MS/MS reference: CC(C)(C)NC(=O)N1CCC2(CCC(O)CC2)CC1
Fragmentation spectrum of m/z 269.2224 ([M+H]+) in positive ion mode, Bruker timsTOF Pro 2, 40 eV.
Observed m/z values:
30-100%: m/z 170.1548 [C10H20NO+] 213.1604 [C11H21N2O2+]
5-30%: m/z 79.0547 [C6H7+] 93.0705 [C7H9+] 107.0861 [C8H11+] 135.1176 [C10H15+] 178.1235 [C11H16NO+]
